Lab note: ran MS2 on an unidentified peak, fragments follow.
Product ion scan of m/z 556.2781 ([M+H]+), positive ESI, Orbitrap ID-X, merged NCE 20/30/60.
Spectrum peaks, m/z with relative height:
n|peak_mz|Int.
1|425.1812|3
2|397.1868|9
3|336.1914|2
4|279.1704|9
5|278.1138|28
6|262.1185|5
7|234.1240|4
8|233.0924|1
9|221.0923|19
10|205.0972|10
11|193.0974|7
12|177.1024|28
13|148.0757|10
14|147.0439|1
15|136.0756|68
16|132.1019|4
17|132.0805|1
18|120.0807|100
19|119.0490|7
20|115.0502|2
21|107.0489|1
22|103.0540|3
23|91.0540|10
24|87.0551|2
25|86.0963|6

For [M+H]+ the neutral molecule weighs 556.2781 - 1.0073 = 555.2708.
Of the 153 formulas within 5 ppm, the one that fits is C28H37N5O7 (+2.7 ppm, RDBE 13).
Top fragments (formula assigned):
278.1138 C13H16N3O4+, loss of C15H22N2O3
221.0923 C11H13N2O3+, loss of C17H25N3O4
177.1024 C10H13N2O+, loss of C18H25N3O6
136.0756 C8H10NO+, loss of C20H28N4O6; tyrosine immonium
120.0807 C8H10N+, loss of C20H28N4O7; phenylalanine immonium
Possible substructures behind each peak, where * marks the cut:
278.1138 *C(=O)CNC(=O)CNC(=O)C(N)Cc1ccc(O)cc1
221.0923 *C(=O)CNC(=O)C(N)Cc1ccc(O)cc1
136.0756 *C(N)Cc1ccc(O)cc1
Answer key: Leu-enkephalin (C28H37N5O7); SMILES O=C(NC(CC(C)C)C(=O)O)C(Cc1ccccc1)NC(=O)CNC(=O)CNC(=O)C(N)Cc1ccc(O)cc1
Configuration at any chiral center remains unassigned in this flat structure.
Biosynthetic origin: Amino acids and Peptides; Small peptides; Tripeptides
